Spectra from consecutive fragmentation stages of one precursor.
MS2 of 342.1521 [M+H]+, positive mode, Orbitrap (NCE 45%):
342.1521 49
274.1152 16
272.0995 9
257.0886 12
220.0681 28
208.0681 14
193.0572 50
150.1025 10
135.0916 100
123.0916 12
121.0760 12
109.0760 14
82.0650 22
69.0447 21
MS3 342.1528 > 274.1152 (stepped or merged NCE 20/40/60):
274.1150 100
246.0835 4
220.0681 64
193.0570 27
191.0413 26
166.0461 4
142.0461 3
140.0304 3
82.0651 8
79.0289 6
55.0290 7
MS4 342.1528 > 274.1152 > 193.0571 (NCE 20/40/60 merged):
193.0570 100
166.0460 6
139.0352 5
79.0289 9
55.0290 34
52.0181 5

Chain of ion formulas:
C18H18F2N5+ -(C3H4N2)-> C15H14F2N3+ -(C5H7N)-> C10H7F2N2+
formula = C18H17F2N5
smiles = Fc1cccc(F)c1-c1ccc(N2CCC(c3ncc[nH]3)CC2)nn1
